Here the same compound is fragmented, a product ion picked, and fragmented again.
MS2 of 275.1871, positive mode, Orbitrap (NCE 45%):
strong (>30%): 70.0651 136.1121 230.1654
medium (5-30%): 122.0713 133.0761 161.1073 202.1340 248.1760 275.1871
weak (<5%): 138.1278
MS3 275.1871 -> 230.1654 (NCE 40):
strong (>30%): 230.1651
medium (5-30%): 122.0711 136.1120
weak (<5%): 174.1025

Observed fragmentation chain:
C15H23N4O+ -(CH3NO)-> C14H20N3+
- How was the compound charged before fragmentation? [M+H]+
- what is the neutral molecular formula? C15H22N4O
- Candidate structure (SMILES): NC(=O)c1cc(N2CCC(C3CCCN3)CC2)ccn1
